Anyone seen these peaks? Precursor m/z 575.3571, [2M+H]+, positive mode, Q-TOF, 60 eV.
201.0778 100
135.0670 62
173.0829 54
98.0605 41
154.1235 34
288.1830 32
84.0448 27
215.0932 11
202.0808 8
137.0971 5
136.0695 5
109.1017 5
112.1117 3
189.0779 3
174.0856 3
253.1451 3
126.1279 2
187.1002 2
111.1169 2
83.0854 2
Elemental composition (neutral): C15H21N5O. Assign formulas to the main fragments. 201.0778 C10H9N4O+, 173.0829 C9H9N4+, 154.1235 C9H16NO+, 135.0670 C6H7N4+, 98.0605 C5H8NO+. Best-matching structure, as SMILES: Cc1cc(C#N)nc(NC2CCC(=O)NC2C(C)(C)C)n1.
